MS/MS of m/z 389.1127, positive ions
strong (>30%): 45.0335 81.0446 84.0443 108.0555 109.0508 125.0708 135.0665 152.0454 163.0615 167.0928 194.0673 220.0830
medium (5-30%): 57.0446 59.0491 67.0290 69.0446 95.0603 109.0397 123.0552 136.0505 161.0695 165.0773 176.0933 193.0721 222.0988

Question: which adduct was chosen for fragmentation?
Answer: [M+H]+
Question: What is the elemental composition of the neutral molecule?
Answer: C17H17ClN6O3
Question: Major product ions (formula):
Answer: 59.0491 C3H7O+, 45.0335 C2H5O+
Question: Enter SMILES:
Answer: COCCn1c2c(=O)n(C)c(=O)n(C)c2n2c(-c3ccc(Cl)cc3)nnc12
Question: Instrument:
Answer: Orbitrap ID-X
Question: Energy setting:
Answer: NCE 60
